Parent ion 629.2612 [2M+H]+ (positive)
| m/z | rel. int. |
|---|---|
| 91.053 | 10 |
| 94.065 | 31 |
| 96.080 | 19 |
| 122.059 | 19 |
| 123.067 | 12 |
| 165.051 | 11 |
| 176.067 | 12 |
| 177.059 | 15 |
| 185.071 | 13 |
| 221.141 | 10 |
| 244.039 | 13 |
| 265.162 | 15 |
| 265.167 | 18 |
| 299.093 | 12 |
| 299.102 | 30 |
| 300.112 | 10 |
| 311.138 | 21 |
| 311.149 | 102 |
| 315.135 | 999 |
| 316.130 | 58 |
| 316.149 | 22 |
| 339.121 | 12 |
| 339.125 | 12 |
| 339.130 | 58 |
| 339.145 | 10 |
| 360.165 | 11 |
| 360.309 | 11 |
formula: C17H18N2O4
smiles: COc1ccc(C=Cc2ncc(C(=O)O)c(C(C)C)n2)cc1O
instrument: Bruker timsTOF Pro 2
collision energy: stepped 20/40/60 eV
ccs: 254.8
